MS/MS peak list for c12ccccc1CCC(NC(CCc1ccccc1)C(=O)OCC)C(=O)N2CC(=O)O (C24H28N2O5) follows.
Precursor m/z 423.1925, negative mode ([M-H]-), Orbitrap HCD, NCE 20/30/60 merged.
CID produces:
91.0549(0.17) [C7H7-]
116.0502(0.14) [C8H6N-]
130.0658(0.10) [C9H8N-]
172.0765(0.08) [C11H10NO-]
174.0922(0.76) [C11H12NO-]
231.0770(0.13) [C12H11N2O3-]
333.1604(0.07) [C21H21N2O2-]
423.1911(1.00) [C24H27N2O5-]
